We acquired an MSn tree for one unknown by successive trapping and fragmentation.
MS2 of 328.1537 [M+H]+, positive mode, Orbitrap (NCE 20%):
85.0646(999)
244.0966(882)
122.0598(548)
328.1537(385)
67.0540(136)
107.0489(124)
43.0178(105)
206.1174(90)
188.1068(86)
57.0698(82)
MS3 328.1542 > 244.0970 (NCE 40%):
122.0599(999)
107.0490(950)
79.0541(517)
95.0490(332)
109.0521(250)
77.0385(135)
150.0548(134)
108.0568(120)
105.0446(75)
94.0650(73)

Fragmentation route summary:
C19H22NO4+ -(C5H8O)-> C14H14NO3+
Anyone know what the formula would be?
C19H21NO4
Which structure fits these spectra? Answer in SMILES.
c1(OCC2CCCO2)cccc(NC(=O)COc2ccccc2)c1
Record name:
2-phenoxy-N-[3-(tetrahydro-2-furanylmethoxy)phenyl]acetamide
